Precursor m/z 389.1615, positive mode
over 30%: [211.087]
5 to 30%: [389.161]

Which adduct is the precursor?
[M+H]+
Which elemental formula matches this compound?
C22H20N4O3
What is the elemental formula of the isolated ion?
C22H21N4O3+
Fragment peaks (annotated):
211.087 C13H11N2O+
The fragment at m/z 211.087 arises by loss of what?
C9H10N2O2
SMILES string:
CC1Oc2ccc(NC(=O)c3cc(C4CC4)nn3-c3ccccc3)cc2NC1=O
Which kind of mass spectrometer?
Bruker timsTOF Pro 2
Which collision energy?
20 eV
Collision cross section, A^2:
205.9
